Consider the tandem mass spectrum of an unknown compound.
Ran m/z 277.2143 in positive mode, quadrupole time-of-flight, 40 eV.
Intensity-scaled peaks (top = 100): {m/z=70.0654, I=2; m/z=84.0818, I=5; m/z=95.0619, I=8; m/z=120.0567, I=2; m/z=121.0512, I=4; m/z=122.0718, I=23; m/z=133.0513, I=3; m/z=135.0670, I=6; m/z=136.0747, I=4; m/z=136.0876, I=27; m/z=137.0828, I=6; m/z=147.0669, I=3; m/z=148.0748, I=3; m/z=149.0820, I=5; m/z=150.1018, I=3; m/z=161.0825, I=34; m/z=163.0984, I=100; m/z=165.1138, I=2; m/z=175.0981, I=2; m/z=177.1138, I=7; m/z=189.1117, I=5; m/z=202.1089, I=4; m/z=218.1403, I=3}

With [M+H]+ as the ion type, we get M = 277.2143 - 1.0073 = 276.2070.
A 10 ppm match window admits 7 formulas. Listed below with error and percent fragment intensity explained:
C11H25FN6O -1.3 ppm, 5%
C14H24N6 +2.8 ppm, 90%
C18H28O2 -6.9 ppm, 1%
C13H28N2O4 +7.7 ppm, 4%
Selected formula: C14H24N6 (error +2.8 ppm, RDBE 6).
Product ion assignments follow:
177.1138 C9H13N4+, loss of C5H12N2
163.0984 C8H11N4+, loss of C6H14N2
161.0825 C8H9N4+, loss of C6H16N2
149.0820 C7H9N4+, loss of C7H16N2
137.0828 C6H9N4+, loss of C8H16N2
136.0876 C7H10N3+, loss of C7H15N3
135.0670 C6H7N4+, loss of C8H18N2
122.0718 C6H8N3+, loss of C8H17N3
84.0818 C5H10N+, loss of C9H15N5
Spectrum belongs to 2,3-bis(4-methylpiperazin-1-yl)pyrazine (C14H24N6); structure given as CN1CCN(c2nccnc2N2CCN(C)CC2)CC1.
